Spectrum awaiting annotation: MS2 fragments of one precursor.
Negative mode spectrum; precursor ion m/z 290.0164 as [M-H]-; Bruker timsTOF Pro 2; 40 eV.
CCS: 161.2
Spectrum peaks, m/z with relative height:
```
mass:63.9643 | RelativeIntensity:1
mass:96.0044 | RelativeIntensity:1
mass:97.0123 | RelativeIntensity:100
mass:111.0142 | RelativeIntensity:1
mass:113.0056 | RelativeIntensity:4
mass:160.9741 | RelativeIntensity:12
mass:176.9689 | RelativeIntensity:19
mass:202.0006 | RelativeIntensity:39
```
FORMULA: C10H13NO5S2
SMILES: Cc1ccc(S(=O)(=O)N2CCOCC2C(=O)O)s1
